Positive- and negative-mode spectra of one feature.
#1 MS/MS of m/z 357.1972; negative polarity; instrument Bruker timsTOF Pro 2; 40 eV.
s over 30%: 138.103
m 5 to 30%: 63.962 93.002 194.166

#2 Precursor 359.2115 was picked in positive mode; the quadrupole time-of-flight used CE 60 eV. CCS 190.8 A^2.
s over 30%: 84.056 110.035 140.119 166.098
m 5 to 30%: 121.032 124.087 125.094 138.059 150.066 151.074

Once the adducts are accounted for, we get 358.2045 from 357.1972 as [M-H]-, 358.2042 from 359.2115 as [M+H]+.
Formula	C16H30N4O3S
Fragments	from the [M-H]- precursor, 194.166 C11H20N3-, 138.103 C7H12N3-, 93.002 C2H5O2S-, 63.962 O2S-
Smiles	CCS(=O)(=O)CCNC(=O)Nc1cc(C(C)(C)C)nn1C(C)(C)C
Name	1-(1,3-di-tert-butyl-1H-pyrazol-5-yl)-3-[2-(ethanesulfonyl)ethyl]urea
